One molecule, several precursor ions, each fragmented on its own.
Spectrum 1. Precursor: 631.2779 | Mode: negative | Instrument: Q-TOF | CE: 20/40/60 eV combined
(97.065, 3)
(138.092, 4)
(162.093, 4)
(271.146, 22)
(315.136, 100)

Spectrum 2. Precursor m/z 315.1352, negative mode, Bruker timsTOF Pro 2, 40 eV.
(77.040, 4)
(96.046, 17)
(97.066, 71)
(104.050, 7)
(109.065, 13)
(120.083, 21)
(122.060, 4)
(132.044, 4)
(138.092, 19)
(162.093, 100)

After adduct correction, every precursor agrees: 316.1426 from 631.2779 as [2M-H]-, 316.1425 from 315.1352 as [M-H]-.
Q: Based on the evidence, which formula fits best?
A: C17H20N2O4
Q: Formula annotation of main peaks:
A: from the [2M-H]- precursor, 315.136 C17H19N2O4-; 271.146 C16H19N2O2-; 162.093 C10H12NO-; 138.092 C8H12NO-
Q: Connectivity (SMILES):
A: Cc1noc(C)c1CC(C)C(=O)NCc1cccc(C(=O)O)c1
